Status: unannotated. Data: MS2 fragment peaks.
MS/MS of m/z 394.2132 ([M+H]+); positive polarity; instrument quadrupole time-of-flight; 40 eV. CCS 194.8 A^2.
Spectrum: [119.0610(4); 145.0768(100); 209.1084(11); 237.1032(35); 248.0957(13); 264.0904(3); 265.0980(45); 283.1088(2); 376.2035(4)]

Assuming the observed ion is [M+H]+, M is 394.2132 - 1.0073 = 393.2059 Da.
Considering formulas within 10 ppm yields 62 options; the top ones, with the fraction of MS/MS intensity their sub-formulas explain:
C23H27N3O3 +1.7 ppm, 100%
C18H28ClN7O +3.9 ppm, 73%
C17H28N7O2P +4.4 ppm, 63%
The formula C23H27N3O3 best accounts for the observed fragments, at +1.7 ppm and RDBE 12.
What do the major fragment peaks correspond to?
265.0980 C16H13N2O2+, loss of C7H15NO
248.0957 C16H12N2O+, loss of C7H16NO2
237.1032 C15H13N2O+, loss of C8H15NO2
209.1084 C14H13N2+, loss of C9H15NO3
145.0768 C9H9N2+, loss of C14H19NO3
Substructures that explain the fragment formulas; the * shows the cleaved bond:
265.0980 *C(=O)c1cccc(OCc2cn3cc(C)ccc3n2)c1
237.1032 *c1cccc(OCc2cn3cc(C)ccc3n2)c1
145.0768 *Cc1cn2cc(C)ccc2n1
Note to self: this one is Cc1ccc2nc(COc3cccc(C(=O)N4CCCC4C(C)(C)O)c3)cn2c1, C23H27N3O3.
